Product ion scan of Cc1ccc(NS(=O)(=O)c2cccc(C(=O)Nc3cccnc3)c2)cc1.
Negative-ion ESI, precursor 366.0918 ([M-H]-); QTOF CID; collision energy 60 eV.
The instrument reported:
76.032 13 / 105.058 6 / 106.067 100 / 119.025 34 / 168.046 14 / 195.057 37 / 196.064 63
